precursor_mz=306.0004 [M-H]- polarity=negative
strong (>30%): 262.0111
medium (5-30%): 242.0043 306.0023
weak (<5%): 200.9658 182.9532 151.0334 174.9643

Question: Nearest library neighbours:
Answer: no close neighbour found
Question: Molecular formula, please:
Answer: C11H11ClFNO4S
Question: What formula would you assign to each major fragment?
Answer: 262.0111 C10H10ClFNO2S-; 242.0043 C10H9ClNO2S-
Question: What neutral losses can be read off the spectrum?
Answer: CO2 (carbon dioxide) to 262.0111
Question: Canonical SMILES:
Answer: O=C(O)C1CCN(S(=O)(=O)c2cccc(Cl)c2F)C1
Question: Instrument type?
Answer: Bruker timsTOF Pro 2
Question: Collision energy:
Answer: 20 eV
Question: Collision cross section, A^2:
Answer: 169.0
